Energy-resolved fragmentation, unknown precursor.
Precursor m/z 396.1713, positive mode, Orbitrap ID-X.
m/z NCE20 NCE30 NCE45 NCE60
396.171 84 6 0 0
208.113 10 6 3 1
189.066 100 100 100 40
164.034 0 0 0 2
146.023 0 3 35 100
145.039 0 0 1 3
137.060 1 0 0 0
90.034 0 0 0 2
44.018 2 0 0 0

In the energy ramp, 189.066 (C10H9N2O2+) starts as the base peak and 146.023 (C8H4NO2+) ends as it.
How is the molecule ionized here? [M+H]+
Product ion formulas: 208.113 C12H15FNO+; 189.066 C10H9N2O2+; 146.023 C8H4NO2+
Proposed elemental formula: C22H22FN3O3
Best-matching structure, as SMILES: O=C(c1ccc(F)cc1)C1CCN(CCn2c(=O)[nH]c3ccccc3c2=O)CC1
State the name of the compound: Ketanserin
